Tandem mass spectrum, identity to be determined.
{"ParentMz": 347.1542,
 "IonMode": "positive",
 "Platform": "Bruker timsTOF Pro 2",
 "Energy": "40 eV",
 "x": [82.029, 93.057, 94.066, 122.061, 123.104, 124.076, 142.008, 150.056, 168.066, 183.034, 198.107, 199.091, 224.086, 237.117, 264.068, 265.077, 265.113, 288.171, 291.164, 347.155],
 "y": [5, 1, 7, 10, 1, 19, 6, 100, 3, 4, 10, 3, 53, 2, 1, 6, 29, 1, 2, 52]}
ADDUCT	[M+H]+
FORMULA	C17H22N4O2S
SMILES	O=C(Nc1nnc(CC2CCCCC2)s1)c1coc(CC2CC2)n1
